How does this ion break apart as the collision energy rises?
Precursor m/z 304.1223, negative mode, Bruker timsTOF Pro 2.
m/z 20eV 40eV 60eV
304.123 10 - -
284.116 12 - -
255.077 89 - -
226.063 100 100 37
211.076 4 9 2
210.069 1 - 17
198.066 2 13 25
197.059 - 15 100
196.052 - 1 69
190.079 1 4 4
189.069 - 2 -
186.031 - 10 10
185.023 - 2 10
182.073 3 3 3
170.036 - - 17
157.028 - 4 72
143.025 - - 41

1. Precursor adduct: [M-H]-
2. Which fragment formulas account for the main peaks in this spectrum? 284.116 C14H14N5O2-, 255.077 C12H9N5O2-, 157.028 C10H5O2-
3. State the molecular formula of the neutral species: C14H16FN5O2
4. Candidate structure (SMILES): CCOCC(=O)Nc1cc(-n2nnnc2C2CC2)ccc1F
